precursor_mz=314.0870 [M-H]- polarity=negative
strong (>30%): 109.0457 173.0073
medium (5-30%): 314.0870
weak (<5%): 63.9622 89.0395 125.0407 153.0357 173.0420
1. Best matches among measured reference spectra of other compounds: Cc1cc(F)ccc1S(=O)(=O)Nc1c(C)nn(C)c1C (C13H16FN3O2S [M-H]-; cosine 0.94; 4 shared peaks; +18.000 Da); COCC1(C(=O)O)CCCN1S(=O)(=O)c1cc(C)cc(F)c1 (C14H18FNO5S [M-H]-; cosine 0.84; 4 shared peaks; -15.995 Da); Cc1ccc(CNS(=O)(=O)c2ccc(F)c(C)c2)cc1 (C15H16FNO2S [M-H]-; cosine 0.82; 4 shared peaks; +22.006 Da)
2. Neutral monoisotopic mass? 315.0941
3. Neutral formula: C14H18FNO4S
4. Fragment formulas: 173.0073 C7H6FO2S-; 109.0457 C7H6F-
5. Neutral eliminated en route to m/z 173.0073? C7H11NO2
6. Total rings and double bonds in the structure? 6
7. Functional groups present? carboxylic acid; sulfonamide; benzene ring; piperidine; aryl fluoride
8. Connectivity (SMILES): Fc1ccc(S(=O)(=O)N2CCC(C)CC2C(=O)O)c(C)c1
9. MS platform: Orbitrap ID-X
10. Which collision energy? NCE 20/30/60 merged
